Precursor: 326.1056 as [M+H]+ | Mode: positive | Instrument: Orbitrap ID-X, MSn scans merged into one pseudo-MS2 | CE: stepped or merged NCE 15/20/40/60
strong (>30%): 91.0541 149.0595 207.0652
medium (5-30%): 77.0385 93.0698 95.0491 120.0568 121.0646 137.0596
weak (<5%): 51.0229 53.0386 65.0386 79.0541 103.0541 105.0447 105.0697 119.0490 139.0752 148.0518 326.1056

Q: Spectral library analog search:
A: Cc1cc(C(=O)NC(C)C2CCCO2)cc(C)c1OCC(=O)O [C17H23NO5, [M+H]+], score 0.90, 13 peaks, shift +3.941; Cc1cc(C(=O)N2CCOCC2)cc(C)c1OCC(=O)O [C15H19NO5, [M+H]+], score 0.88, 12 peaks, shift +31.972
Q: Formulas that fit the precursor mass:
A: C15H19NO5S (-0.2 ppm), C11H15F4N5S (-0.3 ppm), C15H17ClFN3O2 (-3.1 ppm), C13H16ClF4N3 (+4.4 ppm); 27 CHNOPSFCl formulas within 5 ppm
Q: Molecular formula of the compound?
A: C15H19NO5S
Q: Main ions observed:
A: 207.0652 C11H11O4+; 149.0595 C9H9O2+; 120.0568 C8H8O+; 91.0541 C7H7+; 77.0385 C6H5+
Q: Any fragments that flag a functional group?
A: 77.0385 = phenyl
Q: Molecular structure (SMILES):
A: Cc1cc(C(=O)N2CC[S+]([O-])CC2)cc(C)c1OCC(=O)O
